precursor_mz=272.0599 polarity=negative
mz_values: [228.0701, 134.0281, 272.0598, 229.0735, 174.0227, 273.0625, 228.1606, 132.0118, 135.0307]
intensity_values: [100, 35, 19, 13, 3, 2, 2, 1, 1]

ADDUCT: [M-H]-
FORMULA: C11H15NO5S
FRAGMENTS: 228.0701 C10H14NO3S-; 134.0281 C4H8NO2S-
NEUTRAL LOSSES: CO2 (carbon dioxide) to 228.0701
SMILES: Cc1cc(S(=O)(=O)N2CCC(C(=O)O)C2)c(C)o1
INSTRUMENT: Bruker timsTOF Pro 2
COLLISION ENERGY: 20 eV
CCS: 158.2
